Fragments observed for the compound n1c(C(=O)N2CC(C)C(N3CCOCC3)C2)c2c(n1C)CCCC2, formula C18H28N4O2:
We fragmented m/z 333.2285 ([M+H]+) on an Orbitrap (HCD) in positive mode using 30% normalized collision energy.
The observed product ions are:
154.123 4
163.087 52
181.097 100
204.113 6
206.129 2
246.160 17
291.182 28
333.229 13
